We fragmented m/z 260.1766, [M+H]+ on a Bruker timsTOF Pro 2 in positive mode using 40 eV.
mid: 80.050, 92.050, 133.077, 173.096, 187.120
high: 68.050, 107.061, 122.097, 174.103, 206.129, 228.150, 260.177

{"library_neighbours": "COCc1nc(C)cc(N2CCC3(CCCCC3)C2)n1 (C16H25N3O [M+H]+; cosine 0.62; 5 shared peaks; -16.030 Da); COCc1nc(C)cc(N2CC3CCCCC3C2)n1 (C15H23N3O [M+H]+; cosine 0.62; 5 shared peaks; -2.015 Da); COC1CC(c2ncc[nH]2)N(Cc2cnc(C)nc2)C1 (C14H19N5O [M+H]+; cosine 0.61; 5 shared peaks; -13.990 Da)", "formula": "C15H21N3O", "precursor_ion": "C15H22N3O+", "smiles": "COCc1nc(C)cc(N2CC3CC=CCC3C2)n1"}
